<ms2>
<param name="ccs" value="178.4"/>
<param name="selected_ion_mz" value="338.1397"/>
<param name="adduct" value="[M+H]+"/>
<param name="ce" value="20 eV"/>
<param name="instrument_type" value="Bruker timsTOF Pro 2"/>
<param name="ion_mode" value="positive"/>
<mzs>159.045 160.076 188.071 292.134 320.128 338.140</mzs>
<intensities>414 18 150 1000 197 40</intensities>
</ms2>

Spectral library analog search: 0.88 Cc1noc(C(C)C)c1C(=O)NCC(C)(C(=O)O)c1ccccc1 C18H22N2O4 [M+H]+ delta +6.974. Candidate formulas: C13H19N7O2S (+1.0 ppm), C18H24FNS2 (-3.0 ppm), C20H19NO4 (+3.0 ppm), C10H17F6N5O (-3.9 ppm), C7H22Cl2FN9O (+4.7 ppm); 55 CHNOPSFCl formulas within 10 ppm. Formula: C20H19NO4. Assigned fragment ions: 320.128 C20H18NO3+; 292.134 C19H18NO2+; 188.071 C11H10NO2+; 159.045 C10H7O2+. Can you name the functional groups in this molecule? carboxylic acid, amide, benzene ring, furan. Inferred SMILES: c1ccccc1C(C)(CNC(=O)c1oc2ccccc2c1C)C(=O)O. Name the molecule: 2-methyl-3-[(3-methyl-1-benzofuran-2-yl)formamido]-2-phenylpropanoic acid.
